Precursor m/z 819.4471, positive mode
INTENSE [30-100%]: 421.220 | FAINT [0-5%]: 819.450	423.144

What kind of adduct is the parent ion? [2M+Na]+
Exact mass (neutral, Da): 398.2293
Candidate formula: C20H29F3N4O
What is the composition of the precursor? C40H58F6N8NaO2+
Instrument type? Bruker timsTOF Pro 2
CE: 20 eV
Collision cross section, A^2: 281.7
